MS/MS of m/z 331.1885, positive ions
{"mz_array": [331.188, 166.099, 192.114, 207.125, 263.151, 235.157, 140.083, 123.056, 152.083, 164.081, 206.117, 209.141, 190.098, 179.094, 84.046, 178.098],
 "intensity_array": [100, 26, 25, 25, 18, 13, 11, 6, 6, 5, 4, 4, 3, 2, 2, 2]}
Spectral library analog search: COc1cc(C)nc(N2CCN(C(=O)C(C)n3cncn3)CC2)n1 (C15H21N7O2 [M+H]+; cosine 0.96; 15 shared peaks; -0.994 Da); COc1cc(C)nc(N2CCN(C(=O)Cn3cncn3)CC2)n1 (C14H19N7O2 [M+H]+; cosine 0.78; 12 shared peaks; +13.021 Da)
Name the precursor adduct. [M+H]+
exact_mass_neutral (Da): 330.1804
Proposed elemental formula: C16H22N6O2
Product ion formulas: 263.151 C13H19N4O2+, 235.157 C12H19N4O+, 207.125 C10H15N4O+, 192.114 C10H14N3O+, 166.099 C8H12N3O+, 152.083 C7H10N3O+, 140.083 C6H10N3O+, 123.056 C6H7N2O+
DBE: 9
Assigned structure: c1(N2CCN(C(=O)C(C)n3ccnc3)CC2)nc(C)cc(OC)n1
Instrument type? Bruker timsTOF Pro 2
Energy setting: stepped 20/40/60 eV
CCS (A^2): 181.5
